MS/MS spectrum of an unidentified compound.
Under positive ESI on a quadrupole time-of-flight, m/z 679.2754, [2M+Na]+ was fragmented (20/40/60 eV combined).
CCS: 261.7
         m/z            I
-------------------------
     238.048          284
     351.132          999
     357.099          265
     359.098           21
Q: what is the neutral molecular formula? C18H20N2O4
Connectivity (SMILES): COC1CC(CO)N(C(=O)c2cc(Oc3ccccc3)ccn2)C1
State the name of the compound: [(2S,4S)-4-methoxy-1-(4-phenoxypyridine-2-carbonyl)pyrrolidin-2-yl]methanol
